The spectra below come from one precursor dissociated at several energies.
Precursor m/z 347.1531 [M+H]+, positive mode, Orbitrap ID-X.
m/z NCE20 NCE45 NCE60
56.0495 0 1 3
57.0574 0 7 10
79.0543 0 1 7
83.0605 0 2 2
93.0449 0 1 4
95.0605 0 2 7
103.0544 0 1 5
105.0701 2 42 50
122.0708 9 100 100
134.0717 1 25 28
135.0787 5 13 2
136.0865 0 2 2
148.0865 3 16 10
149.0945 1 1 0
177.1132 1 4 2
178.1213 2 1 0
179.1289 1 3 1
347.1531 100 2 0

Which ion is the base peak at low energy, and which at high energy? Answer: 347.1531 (C17H23N4O2S+) and 122.0708 (C6H8N3+), respectively.
{"formula": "C17H22N4O2S", "smiles": "Cc1ccc(N2CC(N(C)S(=O)(=O)CCc3ccccc3)C2)nn1"}
